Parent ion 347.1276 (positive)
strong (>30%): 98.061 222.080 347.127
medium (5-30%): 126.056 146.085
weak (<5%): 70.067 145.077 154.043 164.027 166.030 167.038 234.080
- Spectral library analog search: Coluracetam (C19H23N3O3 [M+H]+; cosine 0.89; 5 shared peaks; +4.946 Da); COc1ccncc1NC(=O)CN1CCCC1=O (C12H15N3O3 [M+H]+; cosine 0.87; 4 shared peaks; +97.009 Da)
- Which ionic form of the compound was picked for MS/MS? [M+H]+
- Monoisotopic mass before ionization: 346.1197
- Which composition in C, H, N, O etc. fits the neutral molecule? C17H19ClN4O2
- Main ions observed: 222.080 C11H13ClN3+, 126.056 C6H8NO2+, 98.061 C5H8NO+
- Informative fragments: 70.067 = pyrrolinium (proline/pyrrolidine immonium)
- Notes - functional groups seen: amide; lactam; benzene ring; pyrazole; aryl chloride
- Assigned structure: Cc1nn(-c2ccc(Cl)cc2)c(NC(=O)CN2CCCC2=O)c1C
- Identify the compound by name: N-[1-(4-chlorophenyl)-3,4-dimethyl-1H-pyrazol-5-yl]-2-(2-oxopyrrolidin-1-yl)acetamide
- Instrument: Bruker timsTOF Pro 2
- CE: 20/40/60 eV combined
- Collision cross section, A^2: 180.2
